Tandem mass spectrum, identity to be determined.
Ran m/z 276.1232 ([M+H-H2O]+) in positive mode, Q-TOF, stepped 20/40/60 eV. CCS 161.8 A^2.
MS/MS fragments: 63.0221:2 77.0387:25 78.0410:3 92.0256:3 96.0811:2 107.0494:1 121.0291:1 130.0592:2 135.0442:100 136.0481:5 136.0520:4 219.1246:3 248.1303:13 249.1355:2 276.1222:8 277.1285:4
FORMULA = C15H19NO5
SMILES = COc1ccccc1C(=O)NCC1(C(=O)O)CCOCC1
